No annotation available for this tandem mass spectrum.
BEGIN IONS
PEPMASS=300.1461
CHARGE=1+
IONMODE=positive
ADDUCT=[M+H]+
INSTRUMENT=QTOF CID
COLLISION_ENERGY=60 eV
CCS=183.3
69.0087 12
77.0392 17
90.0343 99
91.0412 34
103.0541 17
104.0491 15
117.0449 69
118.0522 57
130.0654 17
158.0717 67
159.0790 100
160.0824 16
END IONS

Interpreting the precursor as [M+H]+ gives M = 300.1461 - 1.0073, i.e. 299.1388 Da.
Q: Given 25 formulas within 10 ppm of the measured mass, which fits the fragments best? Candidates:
C12H18FN5O3 -1.8 ppm, 100%
C15H17N5O2 +2.0 ppm, 100%
C13H22N3O3P -3.5 ppm, 97%
C10H18ClN9 +4.9 ppm, 82%
C12H21N5O2S -9.3 ppm, 87%
Tie-break: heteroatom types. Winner C15H17N5O2 (+2.0 ppm, RDBE 10); runner-up C12H18FN5O3 needs more element kinds.
Sub-formulas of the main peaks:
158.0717 C9H8N3+, loss of C6H10N2O2
118.0522 C7H6N2+, loss of C8H12N3O2
117.0449 C7H5N2+, loss of C8H13N3O2
77.0392 C6H5+, loss of C9H13N5O2; phenyl
69.0087 C2HN2O+, loss of C13H17N3O
Bond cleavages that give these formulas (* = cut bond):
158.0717 *c1ccc(-c2nnc(C)[nH]2)cc1
77.0392 *c1ccc(*)cc1
69.0087 *c1noc(*)n1
The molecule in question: 3-(2-methoxypropan-2-yl)-5-[4-(5-methyl-4H-1,2,4-triazol-3-yl)phenyl]-1,2,4-oxadiazole (C15H17N5O2), SMILES c1(-c2ccc(-c3nc(C(C)(C)OC)no3)cc2)nnc(C)[nH]1.
